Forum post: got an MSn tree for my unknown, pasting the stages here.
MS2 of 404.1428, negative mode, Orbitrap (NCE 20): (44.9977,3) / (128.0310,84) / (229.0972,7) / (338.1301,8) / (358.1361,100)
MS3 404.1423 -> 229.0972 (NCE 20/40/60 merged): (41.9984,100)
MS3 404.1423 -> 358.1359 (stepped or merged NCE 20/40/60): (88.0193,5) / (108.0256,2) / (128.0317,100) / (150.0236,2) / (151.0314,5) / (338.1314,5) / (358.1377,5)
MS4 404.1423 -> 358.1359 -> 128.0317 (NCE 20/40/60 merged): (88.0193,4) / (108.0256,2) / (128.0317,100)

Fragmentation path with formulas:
C20H20F2N3O4- -(C7H7F2NO2)-> C13H13N2O2-
C20H20F2N3O4- -(CH2O2)-> C19H18F2N3O2- -(C13H14N2O2)-> C6H4F2N-
ADDUCT	[M+HCOO]-
FORMULA	C19H19F2N3O2
SMILES	Cc1ccc(N2CC(CNC(=O)Nc3c(F)cccc3F)CC2=O)cc1
